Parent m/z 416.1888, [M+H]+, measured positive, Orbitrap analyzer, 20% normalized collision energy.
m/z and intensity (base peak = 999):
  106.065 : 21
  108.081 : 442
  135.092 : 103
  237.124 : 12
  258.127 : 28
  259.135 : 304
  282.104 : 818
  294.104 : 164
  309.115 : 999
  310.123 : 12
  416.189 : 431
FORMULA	C26H26ClN3
SMILES	N1(Cc2cncc(C)c2)CCC(=C2c3ccc(Cl)cc3CCc3cccnc32)CC1
NAME	Rupatadine
